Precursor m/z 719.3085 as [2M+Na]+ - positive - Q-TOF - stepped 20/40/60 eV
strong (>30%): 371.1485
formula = C20H20N4O2
fragments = 371.1485 C20H20N4NaO2+
